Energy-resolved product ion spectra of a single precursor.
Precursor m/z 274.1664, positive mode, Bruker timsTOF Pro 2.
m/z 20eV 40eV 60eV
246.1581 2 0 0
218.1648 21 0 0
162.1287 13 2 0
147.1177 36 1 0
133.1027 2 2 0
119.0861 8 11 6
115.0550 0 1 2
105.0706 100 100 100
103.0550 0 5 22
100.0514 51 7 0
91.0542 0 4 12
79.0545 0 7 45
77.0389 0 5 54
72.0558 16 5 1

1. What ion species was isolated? [M+H]+
2. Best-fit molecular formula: C14H19N5O
3. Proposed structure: O=C(Cn1cnnn1)NCC(C)(C)c1cccc(C)c1
